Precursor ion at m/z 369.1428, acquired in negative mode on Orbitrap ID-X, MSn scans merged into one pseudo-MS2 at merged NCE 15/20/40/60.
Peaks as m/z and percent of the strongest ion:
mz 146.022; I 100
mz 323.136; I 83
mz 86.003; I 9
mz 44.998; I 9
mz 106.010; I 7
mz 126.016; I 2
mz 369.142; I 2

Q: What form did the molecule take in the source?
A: [M+HCOO]-
Q: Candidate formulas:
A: C17H19F3N2O (-1.1 ppm), C14H20N4O5 (+3.8 ppm), C12H17FN8O2 (-3.9 ppm), C14H20F4N2O2 (-4.6 ppm); 20 CHNOPSFCl formulas within 5 ppm
Q: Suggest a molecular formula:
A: C17H19F3N2O
Q: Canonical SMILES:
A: O=C(Nc1ccc(F)c(F)c1F)NC12CC3CC(CC(C3)C1)C2
